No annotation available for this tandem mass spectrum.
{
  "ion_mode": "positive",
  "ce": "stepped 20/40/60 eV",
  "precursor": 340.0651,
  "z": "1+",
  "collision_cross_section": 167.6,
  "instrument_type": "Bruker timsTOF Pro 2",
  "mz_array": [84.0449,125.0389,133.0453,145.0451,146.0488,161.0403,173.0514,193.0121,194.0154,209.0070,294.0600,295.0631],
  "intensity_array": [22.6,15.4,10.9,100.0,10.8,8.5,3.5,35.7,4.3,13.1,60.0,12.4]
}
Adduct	[M+H]+
Neutral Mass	339.0577
Precursor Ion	C15H15FNO5S+
Fragments	294.0600 C14H13FNO3S+, 193.0121 C10H6FOS+, 145.0451 C10H6F+, 125.0389 C10H5+, 84.0449 C4H6NO+
Neutral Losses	CH2O2 (formic acid (or H2O + CO)) to 294.0600
Formula	C15H14FNO5S
Rdbe	9
Groups	carboxylic acid; sulfonamide; benzene ring; morpholine; aryl fluoride
Smiles	O=C(O)C1CN(S(=O)(=O)c2ccc3ccccc3c2F)CCO1
